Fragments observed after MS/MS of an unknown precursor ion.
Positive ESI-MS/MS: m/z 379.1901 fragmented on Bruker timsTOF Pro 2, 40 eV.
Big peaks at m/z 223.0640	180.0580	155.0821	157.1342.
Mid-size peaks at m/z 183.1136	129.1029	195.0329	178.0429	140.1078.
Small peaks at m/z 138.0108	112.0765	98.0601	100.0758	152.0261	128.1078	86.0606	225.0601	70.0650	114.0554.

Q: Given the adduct [M+H]+, what is the neutral mass? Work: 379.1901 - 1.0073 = 378.1828 Da.
Note: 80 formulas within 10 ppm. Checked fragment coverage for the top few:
C19H27ClN4O2 +1.5 ppm, 100%
C18H27N4O3P +2.0 ppm, 100%
C17H23FN6O3 +3.3 ppm, 100%
Peak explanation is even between C19H27ClN4O2 and C18H27N4O3P. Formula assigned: C19H27ClN4O2 (+1.5 ppm, RDBE 8).
Breaking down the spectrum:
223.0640 C11H12ClN2O+, loss of C8H16N2O
195.0329 C9H8ClN2O+, loss of C10H20N2O
183.1136 C9H15N2O2+, loss of C10H13ClN2
180.0580 C10H11ClN+, loss of C9H17N3O2
178.0429 C10H9ClN+, loss of C9H19N3O2
157.1342 C8H17N2O+, loss of C11H11ClN2O
155.0821 C7H11N2O2+, loss of C12H17ClN2
140.1078 C8H14NO+, loss of C11H14ClN3O
129.1029 C6H13N2O+, loss of C13H15ClN2O
Top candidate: N-[1-(4-chlorophenyl)pyrrolidin-3-yl]-3-(morpholin-4-yl)pyrrolidine-1-carboxamide, C19H27ClN4O2, SMILES N1(c2ccc(Cl)cc2)CCC(NC(=O)N2CCC(N3CCOCC3)C2)C1
